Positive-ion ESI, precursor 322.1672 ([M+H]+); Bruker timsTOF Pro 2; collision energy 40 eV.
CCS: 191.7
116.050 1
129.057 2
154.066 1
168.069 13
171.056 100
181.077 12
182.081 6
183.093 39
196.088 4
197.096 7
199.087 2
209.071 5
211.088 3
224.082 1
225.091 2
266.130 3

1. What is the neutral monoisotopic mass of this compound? 321.1590
2. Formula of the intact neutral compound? C18H19N5O
3. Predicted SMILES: Cc1c(C(=O)NCC2CCC2)nnn1-c1cccc2ncccc12
